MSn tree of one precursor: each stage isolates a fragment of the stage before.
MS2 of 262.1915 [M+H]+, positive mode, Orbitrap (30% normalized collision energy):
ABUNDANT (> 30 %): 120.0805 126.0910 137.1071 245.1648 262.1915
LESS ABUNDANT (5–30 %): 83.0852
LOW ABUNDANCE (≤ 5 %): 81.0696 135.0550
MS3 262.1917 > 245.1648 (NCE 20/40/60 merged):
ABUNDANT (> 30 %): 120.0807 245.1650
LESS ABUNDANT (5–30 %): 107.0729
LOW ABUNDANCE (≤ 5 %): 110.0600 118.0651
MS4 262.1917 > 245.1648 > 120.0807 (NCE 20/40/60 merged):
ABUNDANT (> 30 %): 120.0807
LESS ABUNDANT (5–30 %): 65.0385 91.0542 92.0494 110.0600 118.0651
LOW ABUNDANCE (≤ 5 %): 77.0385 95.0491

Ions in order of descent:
C15H24N3O+ -(H3N)-> C15H21N2O+ -(C7H11NO)-> C8H10N+
MolecularFormula:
C15H23N3O
Propose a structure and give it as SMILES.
N(CCc1cnccc1C)C(=O)C1CCC(N)CC1
